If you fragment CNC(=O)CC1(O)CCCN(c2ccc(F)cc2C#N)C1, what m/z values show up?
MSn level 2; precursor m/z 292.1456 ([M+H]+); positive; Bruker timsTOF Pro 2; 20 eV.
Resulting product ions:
292.145;6
274.136;89
243.093;7
215.099;100
126.092;13
Collision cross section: 161.9
